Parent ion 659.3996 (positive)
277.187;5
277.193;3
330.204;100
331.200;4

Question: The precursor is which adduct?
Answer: [2M+H]+
Question: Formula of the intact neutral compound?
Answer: C16H23N7O
Question: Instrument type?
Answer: Bruker timsTOF Pro 2
Question: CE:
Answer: 20 eV
Question: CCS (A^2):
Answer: 244.6
